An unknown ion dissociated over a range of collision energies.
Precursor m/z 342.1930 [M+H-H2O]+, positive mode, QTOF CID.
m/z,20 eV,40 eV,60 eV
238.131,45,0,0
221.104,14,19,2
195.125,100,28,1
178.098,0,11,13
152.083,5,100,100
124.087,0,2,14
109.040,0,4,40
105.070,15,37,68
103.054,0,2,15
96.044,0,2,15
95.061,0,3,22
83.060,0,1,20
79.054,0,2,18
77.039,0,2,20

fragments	178.098 C9H12N3O+, 152.083 C7H10N3O+, 124.087 C6H10N3+, 109.040 C5H5N2O+, 96.044 C5H6NO+, 95.061 C5H7N2+, 83.060 C4H7N2+
formula	C18H25N5O3
smiles	CCN1C(=O)CCC(C(=O)N(C)Cc2cc(C)on2)C1c1ccnn1C
